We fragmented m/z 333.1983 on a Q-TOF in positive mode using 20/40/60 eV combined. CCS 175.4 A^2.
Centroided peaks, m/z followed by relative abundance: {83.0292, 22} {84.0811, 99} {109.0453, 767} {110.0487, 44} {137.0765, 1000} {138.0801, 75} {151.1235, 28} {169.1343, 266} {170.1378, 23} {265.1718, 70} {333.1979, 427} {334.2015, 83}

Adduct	[M+H]+
Formula	C19H25FN2O2
Smiles	CC(C)(C(=O)N1CCC(NC(=O)C2CC2)CC1)c1cccc(F)c1
Name	N-{1-[2-(3-fluorophenyl)-2-methylpropanoyl]piperidin-4-yl}cyclopropanecarboxamide
